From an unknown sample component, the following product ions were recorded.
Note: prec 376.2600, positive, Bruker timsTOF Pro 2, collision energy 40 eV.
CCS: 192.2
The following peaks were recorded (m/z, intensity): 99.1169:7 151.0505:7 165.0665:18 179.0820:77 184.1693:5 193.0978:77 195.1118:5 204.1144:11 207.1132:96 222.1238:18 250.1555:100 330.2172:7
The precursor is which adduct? [M+H]+
Provide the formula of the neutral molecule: C21H33N3O3
Structure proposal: CCOC(=O)c1ccc(N2CCCN(C(=O)C(C)C(CC)CC)CC2)nc1
